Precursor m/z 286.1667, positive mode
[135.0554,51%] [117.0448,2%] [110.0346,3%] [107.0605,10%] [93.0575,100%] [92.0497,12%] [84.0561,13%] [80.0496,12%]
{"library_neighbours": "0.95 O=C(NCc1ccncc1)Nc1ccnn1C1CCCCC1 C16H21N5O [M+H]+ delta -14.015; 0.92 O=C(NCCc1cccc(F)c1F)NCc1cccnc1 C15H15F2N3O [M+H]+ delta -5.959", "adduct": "[M+H]+", "candidate_formulas": "C15H19N5O (+1.6 ppm), C12H20FN5O2 (-2.4 ppm), C14H24ClN3O (-4.8 ppm); 15 CHNOPSFCl formulas within 10 ppm", "formula": "C15H19N5O", "smiles": "c1cnn(C2CCCC2)c1NC(=O)NCc1ccncc1", "instrument": "Bruker timsTOF Pro 2", "collision_energy": "60 eV", "ccs": "177.7"}
